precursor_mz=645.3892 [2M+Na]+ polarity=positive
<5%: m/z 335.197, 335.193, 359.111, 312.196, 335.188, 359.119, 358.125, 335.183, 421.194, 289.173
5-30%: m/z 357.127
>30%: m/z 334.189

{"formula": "C19H25N3O", "fragments": "334.189 C19H25N3NaO+", "instrument": "Bruker timsTOF Pro 2", "collision_energy": "stepped 20/40/60 eV", "ccs": "271.9"}
